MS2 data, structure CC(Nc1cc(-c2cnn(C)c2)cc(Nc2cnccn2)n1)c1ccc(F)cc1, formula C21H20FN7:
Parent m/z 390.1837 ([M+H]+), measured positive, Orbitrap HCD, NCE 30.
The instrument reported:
123.0600:100 268.1307:79 390.1837:7 103.0539:2
